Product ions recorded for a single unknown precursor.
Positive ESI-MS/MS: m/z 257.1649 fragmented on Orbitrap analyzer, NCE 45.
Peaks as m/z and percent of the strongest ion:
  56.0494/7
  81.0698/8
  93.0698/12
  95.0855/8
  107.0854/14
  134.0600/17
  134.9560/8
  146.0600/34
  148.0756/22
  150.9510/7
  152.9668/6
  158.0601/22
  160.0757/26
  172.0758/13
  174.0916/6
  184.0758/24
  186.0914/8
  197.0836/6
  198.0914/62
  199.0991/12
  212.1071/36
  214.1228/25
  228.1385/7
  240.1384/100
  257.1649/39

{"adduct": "[M+H]+", "neutral_mass": "256.1576", "precursor_ion": "C16H21N2O+", "fragments": "240.1384 C16H18NO+, 212.1071 C14H14NO+, 198.0914 C13H12NO+, 160.0757 C10H10NO+, 146.0600 C9H8NO+", "formula": "C16H20N2O", "class": "Phenanthrolines", "np_class": "Alkaloids; Pseudoalkaloids; Terpenoid alkaloids", "smiles": "CC1=CC2Cc3[nH]c(=O)ccc3C3(C1)NCCCC23", "name": "huperzine b", "reported_from": "Lycopodiastrum casuarinoides, Huperzia serrata, among others"}
